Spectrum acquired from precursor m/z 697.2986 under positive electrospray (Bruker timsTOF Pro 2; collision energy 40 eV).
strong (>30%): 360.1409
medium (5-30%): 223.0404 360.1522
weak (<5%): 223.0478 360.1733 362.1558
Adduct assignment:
[2M+Na]+
What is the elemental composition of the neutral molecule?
C18H19N5O2
Elucidated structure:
Cc1nccc(C(C)NC(=O)CCc2nc3ccccc3c(=O)[nH]2)n1
